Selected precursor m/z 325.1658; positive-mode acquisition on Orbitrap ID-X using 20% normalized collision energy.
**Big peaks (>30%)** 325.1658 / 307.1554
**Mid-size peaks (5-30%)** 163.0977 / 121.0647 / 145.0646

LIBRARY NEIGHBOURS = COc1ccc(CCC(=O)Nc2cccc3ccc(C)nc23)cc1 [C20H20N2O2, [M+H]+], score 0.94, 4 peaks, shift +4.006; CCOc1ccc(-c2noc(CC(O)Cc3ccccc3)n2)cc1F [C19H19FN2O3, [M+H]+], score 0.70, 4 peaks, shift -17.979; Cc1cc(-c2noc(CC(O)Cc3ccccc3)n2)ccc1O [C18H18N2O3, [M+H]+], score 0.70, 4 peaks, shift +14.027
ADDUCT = [M+H]+
FORMULA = C18H20N4O2
NAME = N-{2-ETHYL-[1,2,4]TRIAZOLO[1,5-A]PYRIDIN-8-YL}-3-(4-METHOXYPHENYL)PROPANAMIDE
SMILES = CCc1nc2c(NC(=O)CCc3ccc(OC)cc3)cccn2n1
